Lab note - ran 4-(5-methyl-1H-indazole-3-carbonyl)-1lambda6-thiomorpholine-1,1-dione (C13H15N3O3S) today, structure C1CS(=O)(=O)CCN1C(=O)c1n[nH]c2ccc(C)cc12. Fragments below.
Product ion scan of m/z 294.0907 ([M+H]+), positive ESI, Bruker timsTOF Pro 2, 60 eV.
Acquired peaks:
major, 30-100%	77.039 [C6H5+],104.050,159.056 [C9H7N2O+]
moderate, 5-30%	103.055,131.062 [C8H7N2+]
Collision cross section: 167.4
